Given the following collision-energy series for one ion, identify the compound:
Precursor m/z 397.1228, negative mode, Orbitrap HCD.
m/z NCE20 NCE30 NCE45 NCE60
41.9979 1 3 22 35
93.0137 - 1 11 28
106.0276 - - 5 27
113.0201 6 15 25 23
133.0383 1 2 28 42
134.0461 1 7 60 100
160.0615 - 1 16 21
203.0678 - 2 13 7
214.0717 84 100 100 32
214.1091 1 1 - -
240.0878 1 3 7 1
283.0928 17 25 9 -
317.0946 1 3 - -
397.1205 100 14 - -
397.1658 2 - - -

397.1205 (C19H15F2N6O2-) rules the low-energy spectrum, and 134.0461 (C5H4N5-) rules the high-energy one.
{"adduct": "[M-H]-", "formula": "C19H16F2N6O2", "smiles": "C(=O)(NCCn1ncc2c(NCc3ccco3)ncnc21)c1ccc(F)cc1F"}
